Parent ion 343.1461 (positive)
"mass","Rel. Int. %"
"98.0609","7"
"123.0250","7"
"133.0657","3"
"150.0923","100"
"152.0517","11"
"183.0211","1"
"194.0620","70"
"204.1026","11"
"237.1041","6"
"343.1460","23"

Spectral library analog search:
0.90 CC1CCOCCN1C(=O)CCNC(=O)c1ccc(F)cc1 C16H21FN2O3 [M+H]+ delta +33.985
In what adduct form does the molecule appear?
[M+H]+
Candidate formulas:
C11H26N4O4S2 (-2.1 ppm), C19H19FN2O3 (+2.5 ppm), C12H22N8S2 (-6.0 ppm), C14H25F3N2S2 (-6.7 ppm); 65 CHNOPSFCl formulas within 10 ppm
What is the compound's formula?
C19H19FN2O3
Major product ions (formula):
237.1041 C12H14FN2O2+, 194.0620 C10H9FNO2+, 152.0517 C8H7FNO+, 123.0250 C7H4FO+, 98.0609 C5H8NO+
SMILES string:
c1(F)cccc(C(=O)NCCC(=O)N2CCOc3ccccc3C2)c1
Which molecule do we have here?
3-fluoro-N-[3-oxo-3-(2,3,4,5-tetrahydro-1,4-benzoxazepin-4-yl)propyl]benzamide
Which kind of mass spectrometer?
Bruker timsTOF Pro 2
Which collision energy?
20 eV
Collision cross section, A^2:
182.2
